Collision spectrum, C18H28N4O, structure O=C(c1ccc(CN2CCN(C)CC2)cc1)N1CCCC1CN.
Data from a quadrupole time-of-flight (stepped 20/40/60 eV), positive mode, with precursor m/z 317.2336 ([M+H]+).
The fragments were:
- SMALL, ≤ 5 %: 99.091 [C5H11N2+], 189.139 [C12H17N2+]
- MEDIUM, 5–30 %: 70.065 [C4H8N+], 77.039 [C6H5+], 84.081 [C5H10N+], 91.054 [C7H7+], 97.076 [C5H9N2+], 98.084 [C5H10N2+], 105.033 [C7H5O+], 111.092 [C6H11N2+], 119.049 [C8H7O+], 131.050 [C9H7O+], 158.061 [C10H8NO+], 217.134 [C13H17N2O+], 300.207 [C18H26N3O+]
- LARGE, > 30 %: 317.234 [C18H29N4O+]
CCS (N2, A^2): 191.8
